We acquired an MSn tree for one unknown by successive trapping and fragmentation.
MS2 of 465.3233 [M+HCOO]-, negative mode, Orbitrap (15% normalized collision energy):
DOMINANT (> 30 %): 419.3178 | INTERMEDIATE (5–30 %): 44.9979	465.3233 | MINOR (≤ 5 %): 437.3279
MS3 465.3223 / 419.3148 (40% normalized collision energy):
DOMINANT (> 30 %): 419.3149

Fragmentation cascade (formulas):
C27H45O6-, minus CH2O2 gives C26H43O4-
FORMULA: C26H44O4
SMILES: CCC1C(O)C2C3CCC(C(C)CCC(=O)O)C3(C)CCC2C2(C)CCC(O)CC12
NAME: Obeticholic acid
